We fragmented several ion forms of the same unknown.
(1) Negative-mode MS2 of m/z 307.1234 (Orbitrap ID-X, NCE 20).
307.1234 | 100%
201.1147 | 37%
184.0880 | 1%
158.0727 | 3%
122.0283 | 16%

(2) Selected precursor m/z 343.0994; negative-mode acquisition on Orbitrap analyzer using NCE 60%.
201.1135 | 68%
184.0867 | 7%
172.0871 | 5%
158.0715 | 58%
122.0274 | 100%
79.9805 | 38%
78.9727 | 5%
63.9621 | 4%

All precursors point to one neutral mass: 308.1307 from 307.1234 as [M-H]-, 308.1300 from 343.0994 as [M+Cl]-.
1. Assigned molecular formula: C14H20N4O2S
2. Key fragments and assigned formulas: from the [M+Cl]- precursor, 201.1135 C11H13N4-, 158.0715 C9H8N3-, 122.0274 C3H8NO2S-, 79.9805 H2NO2S-, 78.9727 HNO2S-
3. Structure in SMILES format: C1CN(c2nc3ccccc3[nH]2)CCN1S(=O)(=O)CCC
